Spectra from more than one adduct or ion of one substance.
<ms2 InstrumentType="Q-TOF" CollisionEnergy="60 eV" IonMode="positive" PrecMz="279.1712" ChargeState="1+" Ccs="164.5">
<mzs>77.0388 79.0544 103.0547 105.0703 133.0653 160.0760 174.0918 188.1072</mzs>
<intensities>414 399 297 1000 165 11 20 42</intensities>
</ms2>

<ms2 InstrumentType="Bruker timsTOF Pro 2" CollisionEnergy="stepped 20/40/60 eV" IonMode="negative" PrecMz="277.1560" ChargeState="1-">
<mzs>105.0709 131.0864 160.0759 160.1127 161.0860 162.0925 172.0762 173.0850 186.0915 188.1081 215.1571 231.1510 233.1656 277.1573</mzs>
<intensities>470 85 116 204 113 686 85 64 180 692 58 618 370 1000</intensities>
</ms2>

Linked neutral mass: 278.1639 from 279.1712 as [M+H]+, 278.1633 from 277.1560 as [M-H]-
FORMULA: C15H22N2O3
FRAGMENTS: from the [M+H]+ precursor, 188.1072 C12H14NO+; 133.0653 C9H9O+; 105.0703 C8H9+; 103.0547 C8H7+; 77.0388 C6H5+
SMILES: c1c(C)ccc(C)c1C(=O)N(CCN(C)C)CC(=O)O
